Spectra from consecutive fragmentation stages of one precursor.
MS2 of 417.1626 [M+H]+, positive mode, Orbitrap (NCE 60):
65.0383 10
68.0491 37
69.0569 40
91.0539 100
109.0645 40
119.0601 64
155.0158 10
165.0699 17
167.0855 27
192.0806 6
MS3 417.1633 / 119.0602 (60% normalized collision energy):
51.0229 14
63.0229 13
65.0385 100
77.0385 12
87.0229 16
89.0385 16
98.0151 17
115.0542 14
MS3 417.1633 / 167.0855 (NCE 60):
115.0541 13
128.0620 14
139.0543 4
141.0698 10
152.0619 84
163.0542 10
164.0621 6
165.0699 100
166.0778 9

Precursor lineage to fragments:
C25H25N2O2S+, minus C12H14N2O2S gives C13H11+
Formula: C25H24N2O2S
Smiles: C1CC(C(C#N)(c2ccccc2)c2ccccc2)CN1S(=O)(=O)c1ccc(C)cc1
